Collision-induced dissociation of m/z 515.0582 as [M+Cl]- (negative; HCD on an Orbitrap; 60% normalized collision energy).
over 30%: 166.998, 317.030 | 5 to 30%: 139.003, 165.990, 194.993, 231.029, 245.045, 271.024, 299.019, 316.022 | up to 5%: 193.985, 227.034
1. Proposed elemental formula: C21H20O13
2. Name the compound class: Flavonoids
3. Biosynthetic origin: Shikimates and Phenylpropanoids; Flavonoids; Flavonols
4. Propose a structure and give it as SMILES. O=c1c(O)c(-c2ccc(O)c(O)c2)oc2c(OC3OC(CO)C(O)C(O)C3O)c(O)cc(O)c12
5. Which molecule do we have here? Gossypin
